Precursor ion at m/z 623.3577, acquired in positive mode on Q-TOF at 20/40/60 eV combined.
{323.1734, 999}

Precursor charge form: [2M+Na]+
MONOISOTOPIC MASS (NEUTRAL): 300.1838
What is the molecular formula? C18H24N2O2
Which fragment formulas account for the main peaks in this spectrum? 323.1734 C18H24N2NaO2+
